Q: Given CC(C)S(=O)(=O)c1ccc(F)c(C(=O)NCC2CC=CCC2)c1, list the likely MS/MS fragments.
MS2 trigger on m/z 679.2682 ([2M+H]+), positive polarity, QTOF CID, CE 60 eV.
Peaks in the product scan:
BEGIN PEAKS
95.0866  208
204.0130  214
229.0335  999
246.0598  120
258.0599  30
END PEAKS
